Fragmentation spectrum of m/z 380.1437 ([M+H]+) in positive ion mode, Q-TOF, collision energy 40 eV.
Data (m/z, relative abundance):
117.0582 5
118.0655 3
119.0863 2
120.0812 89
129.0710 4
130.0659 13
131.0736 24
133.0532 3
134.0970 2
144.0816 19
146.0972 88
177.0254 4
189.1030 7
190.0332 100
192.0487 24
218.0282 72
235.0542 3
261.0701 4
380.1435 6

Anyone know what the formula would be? C21H21N3O2S
Degrees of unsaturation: 13
What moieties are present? amide; methoxy; benzene ring; pyridine; piperidine; thiazole
Translate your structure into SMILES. COc1ccc(-c2ncc(C(=O)N3CCCC(c4ccncc4)C3)s2)cc1
